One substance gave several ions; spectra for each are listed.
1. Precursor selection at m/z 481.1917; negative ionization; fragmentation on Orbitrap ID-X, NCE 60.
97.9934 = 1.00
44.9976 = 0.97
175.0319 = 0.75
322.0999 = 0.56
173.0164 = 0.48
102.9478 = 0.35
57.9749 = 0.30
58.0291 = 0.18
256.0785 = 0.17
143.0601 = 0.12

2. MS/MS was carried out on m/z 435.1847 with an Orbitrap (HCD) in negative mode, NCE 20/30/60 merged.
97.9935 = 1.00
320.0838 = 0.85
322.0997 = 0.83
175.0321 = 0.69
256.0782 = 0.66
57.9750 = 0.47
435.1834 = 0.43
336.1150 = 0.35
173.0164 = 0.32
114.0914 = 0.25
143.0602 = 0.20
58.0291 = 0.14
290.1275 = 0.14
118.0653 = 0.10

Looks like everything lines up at 436.1935 from 481.1917 as [M+HCOO]-; 436.1920 from 435.1847 as [M-H]- neutral.
Question: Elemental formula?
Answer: C24H28N4O2S
Question: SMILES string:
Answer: O=C(CSc1nccn1-c1ccc(C(=O)NCc2ccc(C)cc2)cc1)NC(C)(C)C
